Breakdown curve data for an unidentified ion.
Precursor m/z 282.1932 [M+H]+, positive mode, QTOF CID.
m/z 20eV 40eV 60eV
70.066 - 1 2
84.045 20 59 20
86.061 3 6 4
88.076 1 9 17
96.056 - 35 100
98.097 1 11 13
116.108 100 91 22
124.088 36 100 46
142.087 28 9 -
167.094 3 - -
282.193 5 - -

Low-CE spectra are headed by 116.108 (C6H14NO+); high-CE spectra are headed by 96.056 (C4H6N3+).
FORMULA	C13H23N5O2
SMILES	CCn1nc(C)c(CNC(=O)N2CCCOCC2C)n1
